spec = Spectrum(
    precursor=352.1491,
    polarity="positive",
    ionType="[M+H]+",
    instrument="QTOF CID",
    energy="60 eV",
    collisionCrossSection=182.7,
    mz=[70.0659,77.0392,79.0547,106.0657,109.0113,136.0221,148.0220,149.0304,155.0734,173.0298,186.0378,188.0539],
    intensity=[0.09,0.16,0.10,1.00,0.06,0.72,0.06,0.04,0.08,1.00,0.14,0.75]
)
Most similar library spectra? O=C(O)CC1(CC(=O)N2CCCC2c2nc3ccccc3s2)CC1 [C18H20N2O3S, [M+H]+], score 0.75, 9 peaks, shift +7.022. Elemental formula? C20H21N3OS. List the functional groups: amide; aniline nitrogen; benzene ring; pyrrolidine; thiazole. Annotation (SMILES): c1(C2CCCN2C(=O)CCNc2ccccc2)nc2ccccc2s1.
